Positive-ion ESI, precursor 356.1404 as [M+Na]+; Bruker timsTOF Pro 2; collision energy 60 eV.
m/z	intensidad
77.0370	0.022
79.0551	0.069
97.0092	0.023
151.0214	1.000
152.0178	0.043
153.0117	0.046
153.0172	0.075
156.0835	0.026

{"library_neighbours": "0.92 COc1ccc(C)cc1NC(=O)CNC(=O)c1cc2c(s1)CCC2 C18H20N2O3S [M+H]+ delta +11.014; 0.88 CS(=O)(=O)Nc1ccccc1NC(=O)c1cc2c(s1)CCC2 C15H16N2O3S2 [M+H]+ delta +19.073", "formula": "C17H23N3O2S", "fragments": "152.0178 C7H6NOS+; 151.0214 C8H7OS+", "smiles": "CC(C)(C)c1nc(C(C)(C)NC(=O)c2cc3c(s2)CCC3)no1", "name": "N-[2-(5-tert-butyl-1,2,4-oxadiazol-3-yl)propan-2-yl]-4H,5H,6H-cyclopenta[b]thiophene-2-carboxamide"}
